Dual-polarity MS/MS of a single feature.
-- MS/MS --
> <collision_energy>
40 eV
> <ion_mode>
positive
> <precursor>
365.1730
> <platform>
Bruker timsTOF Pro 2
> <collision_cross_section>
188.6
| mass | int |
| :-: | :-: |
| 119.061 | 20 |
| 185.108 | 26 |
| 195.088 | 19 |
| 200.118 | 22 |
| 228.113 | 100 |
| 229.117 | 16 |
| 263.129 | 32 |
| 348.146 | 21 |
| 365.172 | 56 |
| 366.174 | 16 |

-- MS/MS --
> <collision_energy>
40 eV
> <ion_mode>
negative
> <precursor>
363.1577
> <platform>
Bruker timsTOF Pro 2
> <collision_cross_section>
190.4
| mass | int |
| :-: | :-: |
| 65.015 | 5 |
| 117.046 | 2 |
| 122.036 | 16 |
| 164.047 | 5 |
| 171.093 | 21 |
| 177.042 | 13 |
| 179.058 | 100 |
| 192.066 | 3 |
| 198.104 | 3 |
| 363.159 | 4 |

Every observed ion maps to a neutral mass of 364.1657 from 365.1730 as [M+H]+, 364.1650 from 363.1577 as [M-H]-.
FORMULA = C19H20N6O2
FRAGMENTS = from the [M+H]+ precursor, 348.146 C19H18N5O2+, 200.118 C12H14N3+, 195.088 C8H11N4O2+, 185.108 C12H13N2+, 119.061 C7H7N2+
SMILES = Cn1c(N2CCC(c3nc4ccccc4[nH]3)CC2)c(C#N)c(=O)n(C)c1=O
